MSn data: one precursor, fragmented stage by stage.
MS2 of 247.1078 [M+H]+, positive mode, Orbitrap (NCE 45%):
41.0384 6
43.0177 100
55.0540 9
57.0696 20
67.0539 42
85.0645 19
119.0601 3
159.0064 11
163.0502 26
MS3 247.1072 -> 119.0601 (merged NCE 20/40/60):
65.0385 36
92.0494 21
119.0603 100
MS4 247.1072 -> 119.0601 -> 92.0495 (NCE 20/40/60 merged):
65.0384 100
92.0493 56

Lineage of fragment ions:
C13H15N2O3+ -(C6H8O3)-> C7H7N2+ -(CHN)-> C6H6N+
FORMULA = C13H14N2O3
SMILES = O=C(O)c1ccc2c(c1)ncn2CC1CCCO1
